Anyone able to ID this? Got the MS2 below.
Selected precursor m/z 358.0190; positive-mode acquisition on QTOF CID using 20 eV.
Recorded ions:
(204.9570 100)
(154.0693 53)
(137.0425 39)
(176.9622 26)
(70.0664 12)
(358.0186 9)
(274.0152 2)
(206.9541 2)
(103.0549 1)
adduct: [M+H]+
neutral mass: 357.0106
precursor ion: C14H14Cl2N3O2S+
formula: C14H13Cl2N3O2S
groups: amide; pyrrolidine; thiophene; aryl chloride
smiles: O=C(Cn1ncc(Cl)c(Cl)c1=O)N1CCCC1c1cccs1
